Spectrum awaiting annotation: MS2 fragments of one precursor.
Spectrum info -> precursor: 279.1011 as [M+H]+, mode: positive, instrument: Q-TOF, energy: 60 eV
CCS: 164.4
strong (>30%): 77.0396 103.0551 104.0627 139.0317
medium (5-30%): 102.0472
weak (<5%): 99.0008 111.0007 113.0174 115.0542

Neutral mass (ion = [M+H]+): 279.1011 - 1.0073 = 278.0938 Da.
Only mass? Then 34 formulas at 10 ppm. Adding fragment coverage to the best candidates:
C8H12F2N6O3 -0.3 ppm, 100%
C13H15ClN4O +1.4 ppm, 100%
C12H15N4O2P +2.0 ppm, 99%
C8H15FN6O2S -8.3 ppm, 100%
Tie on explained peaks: C13H15ClN4O vs C8H12F2N6O3. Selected C13H15ClN4O at +1.4 ppm, RDBE 8.
Peak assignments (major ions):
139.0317 C8H8Cl+, loss of C5H8N4O
111.0007 C6H4Cl+, loss of C7H12N4O
104.0627 C8H8+, loss of C5H8ClN4O
103.0551 C8H7+, loss of C5H9ClN4O
102.0472 C8H6+, loss of C5H10ClN4O
77.0396 C6H5+, loss of C7H11ClN4O; phenyl
Give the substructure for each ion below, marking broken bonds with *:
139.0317 *Cc1ccc(Cl)cc1C
111.0007 *c1ccc(Cl)cc1*
104.0627 *Cc1ccc(*)cc1C
103.0551 *Cc1ccc(*)cc1C
Answer: C13H15ClN4O, Cc1cc(Cl)ccc1Cn1cc(C(=O)N(C)C)nn1
